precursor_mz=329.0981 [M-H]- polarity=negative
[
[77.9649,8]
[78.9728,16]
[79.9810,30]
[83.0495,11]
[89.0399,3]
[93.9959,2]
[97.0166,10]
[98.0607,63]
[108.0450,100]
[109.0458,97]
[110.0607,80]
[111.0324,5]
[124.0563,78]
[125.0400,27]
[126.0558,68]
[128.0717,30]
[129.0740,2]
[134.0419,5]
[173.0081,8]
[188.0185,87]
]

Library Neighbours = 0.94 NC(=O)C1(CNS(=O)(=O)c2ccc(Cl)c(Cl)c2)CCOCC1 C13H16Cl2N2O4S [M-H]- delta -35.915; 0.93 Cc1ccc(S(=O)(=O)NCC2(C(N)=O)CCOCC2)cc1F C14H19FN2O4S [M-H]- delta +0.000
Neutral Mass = 330.1050
Candidate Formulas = C14H19FN2O4S (+1.3 ppm), C11H20F2N2O5S (-2.2 ppm), C17H18N2O3S (+4.7 ppm); 72 CHNOPSFCl formulas within 10 ppm
Formula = C14H19FN2O4S
Smiles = Cc1ccc(F)cc1S(=O)(=O)NCC1(C(N)=O)CCOCC1
Name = 4-[(5-fluoro-2-methylbenzenesulfonamido)methyl]oxane-4-carboxamide
Instrument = Bruker timsTOF Pro 2
Collision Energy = 60 eV
Ccs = 171.4
